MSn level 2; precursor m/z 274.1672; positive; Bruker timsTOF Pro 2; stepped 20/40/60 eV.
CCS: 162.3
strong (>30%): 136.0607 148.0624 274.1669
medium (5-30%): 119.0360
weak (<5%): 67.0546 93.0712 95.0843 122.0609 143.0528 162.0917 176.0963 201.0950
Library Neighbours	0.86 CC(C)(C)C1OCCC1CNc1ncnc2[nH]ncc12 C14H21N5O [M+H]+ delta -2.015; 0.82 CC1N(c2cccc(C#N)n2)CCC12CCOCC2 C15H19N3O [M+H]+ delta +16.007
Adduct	[M+H-H2O]+
Formula	C14H21N5O2
Fragments	148.0624 C6H6N5+; 136.0607 C5H6N5+; 119.0360 C5H3N4+; 95.0843 C7H11+; 67.0546 C5H7+
Name	4-[2-methyl-1-({1H-pyrazolo[3,4-d]pyrimidin-4-yl}amino)propan-2-yl]oxan-4-ol
Smiles	CC(C)(CNc1ncnc2[nH]ncc12)C1(O)CCOCC1
